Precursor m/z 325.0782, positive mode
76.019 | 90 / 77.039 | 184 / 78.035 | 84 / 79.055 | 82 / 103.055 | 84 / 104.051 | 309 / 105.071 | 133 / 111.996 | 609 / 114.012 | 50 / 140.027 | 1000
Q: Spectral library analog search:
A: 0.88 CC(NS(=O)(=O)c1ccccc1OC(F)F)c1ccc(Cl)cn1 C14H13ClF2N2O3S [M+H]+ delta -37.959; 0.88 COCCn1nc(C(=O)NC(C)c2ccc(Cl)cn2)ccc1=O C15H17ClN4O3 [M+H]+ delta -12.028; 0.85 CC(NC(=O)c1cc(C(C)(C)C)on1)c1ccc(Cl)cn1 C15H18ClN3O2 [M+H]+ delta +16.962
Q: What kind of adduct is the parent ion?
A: [M+H]+
Q: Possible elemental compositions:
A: C15H17ClN2O2S (+3.1 ppm), C11H7F3N8O (+4.4 ppm), C11H17ClN2O7 (-4.6 ppm), C12H12F4N2O4 (-7.4 ppm), C14H6F2N8 (+7.9 ppm); 95 CHNOPSFCl formulas within 10 ppm
Q: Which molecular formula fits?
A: C15H17ClN2O2S
Q: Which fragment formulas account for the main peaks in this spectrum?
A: 140.027 C7H7ClN+, 111.996 C5H3ClN+, 105.071 C8H9+, 104.051 C7H6N+, 77.039 C6H5+
Q: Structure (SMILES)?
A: Cc1ccc(S(=O)(=O)NC(C)c2ccc(Cl)cn2)c(C)c1
Q: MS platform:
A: Bruker timsTOF Pro 2
Q: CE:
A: 60 eV
Q: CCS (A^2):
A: 171.2
